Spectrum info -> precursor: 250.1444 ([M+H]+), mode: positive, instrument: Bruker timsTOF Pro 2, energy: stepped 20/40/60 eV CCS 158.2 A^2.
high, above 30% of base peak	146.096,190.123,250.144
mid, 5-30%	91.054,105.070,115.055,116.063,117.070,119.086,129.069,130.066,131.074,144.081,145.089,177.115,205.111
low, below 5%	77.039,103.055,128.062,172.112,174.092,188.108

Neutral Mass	249.1365
Formula	C14H19NO3
Smiles	Cc1ccccc1C1CN(CCC(=O)O)CCO1
